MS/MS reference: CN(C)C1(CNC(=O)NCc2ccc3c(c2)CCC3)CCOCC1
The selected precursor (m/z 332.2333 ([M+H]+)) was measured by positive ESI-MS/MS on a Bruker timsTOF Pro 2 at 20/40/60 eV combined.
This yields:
S above 30% of base peak: 131.086	287.176	332.234 | M 5-30%: 91.055	97.065	114.092	116.062	185.129
CCS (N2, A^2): 179.2
